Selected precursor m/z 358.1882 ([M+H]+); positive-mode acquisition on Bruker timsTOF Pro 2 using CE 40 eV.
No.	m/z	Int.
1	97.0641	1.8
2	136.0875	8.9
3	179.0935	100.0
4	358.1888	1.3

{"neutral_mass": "357.1801", "formula": "C18H23N5O3", "fragments": "179.0935 C8H11N4O+; 136.0875 C7H10N3+", "smiles": "c1(O)cccc(C2CN(C(=O)NC3CCc4nc(C)nn4C3)CCO2)c1"}
